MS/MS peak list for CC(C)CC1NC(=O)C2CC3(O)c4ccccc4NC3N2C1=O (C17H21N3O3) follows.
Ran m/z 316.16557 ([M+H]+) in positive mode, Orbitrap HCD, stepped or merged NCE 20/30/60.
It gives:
m/z 44.04942, Int. 4 = C2H6N+ | m/z 84.08071, Int. 4 = C5H10N+ | m/z 86.09640, Int. 11 = C5H12N+ | m/z 130.06531, Int. 48 = C9H8N+ | m/z 132.04459, Int. 15 = C8H6NO+
m/z 134.06021, Int. 6 = C8H8NO+ | m/z 146.06032, Int. 16 = C9H8NO+ | m/z 155.11811, Int. 14 = C8H15N2O+ | m/z 157.07628, Int. 25 = C10H9N2+ | m/z 158.06034, Int. 22 = C10H8NO+
m/z 171.11325, Int. 24 = C8H15N2O2+ | m/z 175.08707, Int. 24 = C10H11N2O+ | m/z 183.11327, Int. 13 = C9H15N2O2+ | m/z 185.07156, Int. 6 = C11H9N2O+ | m/z 195.11334, Int. 4 = C10H15N2O2+
m/z 243.14969, Int. 12 = C15H19N2O+ | m/z 270.16075, Int. 23 = C16H20N3O+ | m/z 288.17143, Int. 5 = C16H22N3O2+ | m/z 298.15599, Int. 100 = C17H20N3O2+ | m/z 316.16498, Int. 39 = C17H22N3O3+
